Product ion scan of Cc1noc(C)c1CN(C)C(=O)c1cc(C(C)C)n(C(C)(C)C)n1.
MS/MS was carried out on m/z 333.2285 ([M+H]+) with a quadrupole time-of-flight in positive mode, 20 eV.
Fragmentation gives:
m/z (Th)	RA [%]	label
68.0498	2	C4H6N+
110.0604	26	C6H8NO+
137.0715	7	C7H9N2O+
168.1139	100	C8H14N3O+
180.1136	6	C9H14N3O+
224.1764	44	C12H22N3O+
277.1662	4	C14H21N4O2+
CCS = 186.6
